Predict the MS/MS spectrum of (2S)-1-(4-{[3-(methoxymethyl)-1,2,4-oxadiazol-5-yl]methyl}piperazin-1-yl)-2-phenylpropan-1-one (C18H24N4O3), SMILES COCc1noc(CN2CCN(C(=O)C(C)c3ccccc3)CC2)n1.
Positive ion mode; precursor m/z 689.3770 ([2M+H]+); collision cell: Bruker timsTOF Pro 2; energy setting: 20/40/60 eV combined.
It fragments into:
Product m/z: 99.091,150.104,231.148,289.154,345.190
Int.: 19,19,100,23,18
Ion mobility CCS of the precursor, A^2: 243.6
